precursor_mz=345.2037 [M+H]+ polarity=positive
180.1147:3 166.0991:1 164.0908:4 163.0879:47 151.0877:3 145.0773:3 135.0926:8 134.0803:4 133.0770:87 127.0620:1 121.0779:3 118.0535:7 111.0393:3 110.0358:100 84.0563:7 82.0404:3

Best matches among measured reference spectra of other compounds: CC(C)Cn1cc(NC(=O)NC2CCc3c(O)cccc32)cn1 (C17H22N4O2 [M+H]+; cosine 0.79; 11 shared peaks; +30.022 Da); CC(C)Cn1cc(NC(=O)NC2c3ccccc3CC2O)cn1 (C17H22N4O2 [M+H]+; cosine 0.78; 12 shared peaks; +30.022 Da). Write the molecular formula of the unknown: C17H24N6O2. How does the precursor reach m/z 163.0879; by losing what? C8H14N4O. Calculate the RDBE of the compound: 9. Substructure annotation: urea; pyrazole; pyrimidine. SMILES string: CC(C)(C)n1nccc1NC(=O)NC1(c2ncccn2)CCOCC1. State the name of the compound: 3-(1-tert-butyl-1H-pyrazol-5-yl)-1-[4-(pyrimidin-2-yl)oxan-4-yl]urea. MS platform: Bruker timsTOF Pro 2. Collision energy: 40 eV. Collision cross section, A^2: 179.7.
